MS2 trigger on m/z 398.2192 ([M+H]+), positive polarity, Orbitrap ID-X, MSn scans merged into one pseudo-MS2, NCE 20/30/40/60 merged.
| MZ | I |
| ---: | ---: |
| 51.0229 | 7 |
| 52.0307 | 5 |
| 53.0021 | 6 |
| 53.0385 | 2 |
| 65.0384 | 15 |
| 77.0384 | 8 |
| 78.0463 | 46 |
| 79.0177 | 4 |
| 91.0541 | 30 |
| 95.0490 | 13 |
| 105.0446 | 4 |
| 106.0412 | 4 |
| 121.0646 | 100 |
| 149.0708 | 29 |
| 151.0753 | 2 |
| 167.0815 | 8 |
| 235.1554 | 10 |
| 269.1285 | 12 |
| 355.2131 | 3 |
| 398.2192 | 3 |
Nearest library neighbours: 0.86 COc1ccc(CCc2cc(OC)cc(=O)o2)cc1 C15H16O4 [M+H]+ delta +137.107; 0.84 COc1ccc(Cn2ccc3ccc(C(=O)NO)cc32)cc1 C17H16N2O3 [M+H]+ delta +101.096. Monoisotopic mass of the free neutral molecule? 397.2114. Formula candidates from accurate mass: C21H27N5O3 (+1.3 ppm), C21H35NO2S2 (+2.5 ppm), C15H29F2N5O5 (-4.4 ppm); 30 CHNOPSFCl formulas within 5 ppm. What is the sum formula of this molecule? C21H27N5O3. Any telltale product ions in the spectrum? 121.0646 = methoxybenzyl; 91.0541 = benzyl/tropylium; 77.0384 = phenyl. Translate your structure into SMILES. COc1ccc(CNC(=O)N2CCN(C(=O)c3cc4n(n3)CCCC4)CC2)cc1.
